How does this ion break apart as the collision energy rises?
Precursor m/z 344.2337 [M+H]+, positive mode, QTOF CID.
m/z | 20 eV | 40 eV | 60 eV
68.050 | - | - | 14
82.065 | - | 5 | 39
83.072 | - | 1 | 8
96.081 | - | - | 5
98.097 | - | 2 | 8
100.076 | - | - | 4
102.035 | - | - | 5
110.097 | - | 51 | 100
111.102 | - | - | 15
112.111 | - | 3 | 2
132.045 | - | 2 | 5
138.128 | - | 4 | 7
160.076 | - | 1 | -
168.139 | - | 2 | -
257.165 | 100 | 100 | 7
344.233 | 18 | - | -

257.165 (C16H21N2O+) rules the low-energy spectrum, and 110.097 (C7H12N+) rules the high-energy one.
FORMULA: C20H29N3O2
SMILES: N#Cc1ccc(OCCCN2CCC(CN3CCOCC3)CC2)cc1
